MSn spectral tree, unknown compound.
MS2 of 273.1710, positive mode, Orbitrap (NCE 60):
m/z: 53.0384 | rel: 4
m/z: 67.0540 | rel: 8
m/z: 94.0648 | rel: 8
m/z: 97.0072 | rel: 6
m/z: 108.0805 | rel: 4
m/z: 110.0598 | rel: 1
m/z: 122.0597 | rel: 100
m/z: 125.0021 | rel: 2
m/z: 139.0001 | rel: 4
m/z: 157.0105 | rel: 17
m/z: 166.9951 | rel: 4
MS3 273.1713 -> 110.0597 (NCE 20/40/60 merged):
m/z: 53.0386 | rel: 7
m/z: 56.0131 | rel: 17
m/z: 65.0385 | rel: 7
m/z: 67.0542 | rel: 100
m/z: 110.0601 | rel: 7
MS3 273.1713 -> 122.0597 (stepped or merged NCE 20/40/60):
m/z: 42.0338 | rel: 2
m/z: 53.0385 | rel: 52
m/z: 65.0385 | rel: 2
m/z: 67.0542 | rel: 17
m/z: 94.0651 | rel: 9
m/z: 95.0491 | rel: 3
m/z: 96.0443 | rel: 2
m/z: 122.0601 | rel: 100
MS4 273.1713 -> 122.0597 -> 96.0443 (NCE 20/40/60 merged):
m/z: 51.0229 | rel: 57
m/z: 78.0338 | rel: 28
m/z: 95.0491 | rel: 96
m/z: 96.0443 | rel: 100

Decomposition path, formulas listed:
C15H21N4O+ -(C9H13N3)-> C6H8NO+
C15H21N4O+ -(C8H13N3)-> C7H8NO+ -(C2H2)-> C5H6NO+
Adduct	[M+H]+
Formula	C15H20N4O
Smiles	Cc1ccc(C(=O)N2CCC(n3ccnc3)CC2)n1C
